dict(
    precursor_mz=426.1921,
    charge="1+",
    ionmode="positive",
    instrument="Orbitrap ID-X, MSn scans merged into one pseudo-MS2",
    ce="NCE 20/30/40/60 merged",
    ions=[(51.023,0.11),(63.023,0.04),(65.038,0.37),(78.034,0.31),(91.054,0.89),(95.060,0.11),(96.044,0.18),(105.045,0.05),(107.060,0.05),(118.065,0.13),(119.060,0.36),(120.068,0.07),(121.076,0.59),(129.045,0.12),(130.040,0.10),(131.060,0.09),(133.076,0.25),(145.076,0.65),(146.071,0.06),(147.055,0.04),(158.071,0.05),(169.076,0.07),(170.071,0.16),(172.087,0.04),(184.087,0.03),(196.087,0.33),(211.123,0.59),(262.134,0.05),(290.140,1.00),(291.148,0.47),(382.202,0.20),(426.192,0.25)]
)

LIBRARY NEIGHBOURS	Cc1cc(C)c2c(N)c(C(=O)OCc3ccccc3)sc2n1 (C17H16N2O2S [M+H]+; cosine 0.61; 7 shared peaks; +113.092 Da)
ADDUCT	[M+H]+
CANDIDATE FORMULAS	C21H28FNO7 (-0.4 ppm), C25H23N5O2 (-0.8 ppm), C17H25ClFN9O (-1.5 ppm), C11H30Cl2FN9O3 (+3.7 ppm); 59 CHNOPSFCl formulas within 5 ppm
FORMULA	C25H23N5O2
RDBE	17
SMILES	O=C(OCc1ccccc1)c1nc2ccccc2nc1N1CCN(c2ccccn2)CC1
NAME	BENZYL 3-[4-(PYRIDIN-2-YL)PIPERAZIN-1-YL]QUINOXALINE-2-CARBOXYLATE
